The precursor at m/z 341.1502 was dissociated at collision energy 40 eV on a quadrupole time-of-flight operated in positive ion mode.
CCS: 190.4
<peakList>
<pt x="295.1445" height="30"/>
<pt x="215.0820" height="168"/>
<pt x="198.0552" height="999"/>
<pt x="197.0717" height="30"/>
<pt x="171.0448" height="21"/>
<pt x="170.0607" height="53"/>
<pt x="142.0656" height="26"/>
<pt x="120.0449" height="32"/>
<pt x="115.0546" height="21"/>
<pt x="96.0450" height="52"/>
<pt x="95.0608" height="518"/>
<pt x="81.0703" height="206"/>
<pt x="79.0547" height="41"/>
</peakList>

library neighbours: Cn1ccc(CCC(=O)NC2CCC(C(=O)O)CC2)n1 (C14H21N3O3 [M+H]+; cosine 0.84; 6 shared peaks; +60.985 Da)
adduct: [M+H]+
neutral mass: 340.1423
candidate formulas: C19H20N2O4 (+1.8 ppm), C7H20F4N8OS (+3.6 ppm), C14H21ClN6O2 (+4.3 ppm); 60 CHNOPSFCl formulas within 10 ppm
formula: C19H20N2O4
precursor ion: C19H21N2O4+
fragments: 215.0820 C12H11N2O2+, 198.0552 C12H8NO2+, 197.0717 C12H9N2O+, 170.0607 C11H8NO+, 120.0449 C7H6NO+, 96.0450 C5H6NO+, 81.0703 C6H9+, 79.0547 C6H7+
rdbe: 11
smiles: O=C(NC1CCC(C(=O)O)CC1)c1ccccc1Oc1cccnc1
